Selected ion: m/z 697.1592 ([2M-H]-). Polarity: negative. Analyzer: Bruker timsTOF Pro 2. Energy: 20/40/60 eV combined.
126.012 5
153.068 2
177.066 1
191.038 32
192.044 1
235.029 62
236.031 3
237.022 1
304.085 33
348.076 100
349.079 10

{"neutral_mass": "349.0829", "formula": "C16H16ClN3O4", "smiles": "Cc1c(C(=O)N2CCOCC2C(=O)O)cnn1-c1cccc(Cl)c1"}
